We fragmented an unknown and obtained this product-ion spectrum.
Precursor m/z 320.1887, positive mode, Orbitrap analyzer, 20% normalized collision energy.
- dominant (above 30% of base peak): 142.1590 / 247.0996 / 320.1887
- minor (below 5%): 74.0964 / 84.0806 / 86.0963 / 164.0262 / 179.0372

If [M+H]+ is correct, the neutral compound is 320.1887 - 1.0073 = 319.1814 Da.
How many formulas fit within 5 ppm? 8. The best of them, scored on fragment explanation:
C18H26ClN3 -0.3 ppm, 100%
C8H24ClF2N9 +0.9 ppm, 68%
C15H29NO4S -1.0 ppm, 97%
C13H23F2N5O2 -1.7 ppm, 100%
Rather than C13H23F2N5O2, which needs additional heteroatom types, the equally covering C18H26ClN3 is selected (-0.3 ppm, RDBE 7).
Main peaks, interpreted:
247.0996 C14H16ClN2+, loss of diethylamine (C4H11N)
164.0262 C9H7ClN+, loss of C9H20N2
142.1590 C9H20N+, loss of C9H7ClN2
Annotation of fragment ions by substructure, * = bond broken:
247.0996 *CCCC(C)Nc1ccnc2cc(Cl)ccc12
164.0262 *c1ccnc2cc(Cl)ccc12
142.1590 *C(C)CCCN(CC)CC
Verdict: Chloroquine, formula C18H26ClN3, SMILES n1ccc(NC(C)CCCN(CC)CC)c2ccc(Cl)cc12.
Can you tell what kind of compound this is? Organoheterocyclic compounds > Quinolines and derivatives > Aminoquinolines and derivatives
